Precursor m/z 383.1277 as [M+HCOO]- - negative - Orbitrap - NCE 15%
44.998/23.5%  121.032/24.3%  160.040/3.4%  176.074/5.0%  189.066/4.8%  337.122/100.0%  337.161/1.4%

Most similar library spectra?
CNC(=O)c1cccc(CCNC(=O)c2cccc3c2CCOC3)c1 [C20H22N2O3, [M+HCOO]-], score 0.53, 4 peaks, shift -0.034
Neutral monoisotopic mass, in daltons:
338.1300
Empirical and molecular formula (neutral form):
C16H22N2O4S
List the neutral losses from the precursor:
CH2O2 (formic acid from the adduct) to 337.122
Top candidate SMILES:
c1cccc(C(=O)NCC(=O)N2CC(S(=O)(=O)CC(C)C)C2)c1
